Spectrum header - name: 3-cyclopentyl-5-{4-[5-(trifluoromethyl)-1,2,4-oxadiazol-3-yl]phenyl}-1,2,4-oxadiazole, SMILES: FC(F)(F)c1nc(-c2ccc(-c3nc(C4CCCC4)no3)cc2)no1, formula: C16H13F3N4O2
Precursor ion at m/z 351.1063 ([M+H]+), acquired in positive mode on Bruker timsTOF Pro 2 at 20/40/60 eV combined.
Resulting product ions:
#MZ  Height  Annotation
68.995  46  CF3+
69.070  23  C5H9+
75.023  39  C6H3+
90.035  102
112.076  104
116.038  146
135.036  23
144.033  194
163.030  36
213.030  28
241.022  1000
351.106  262  C16H14F3N4O2+
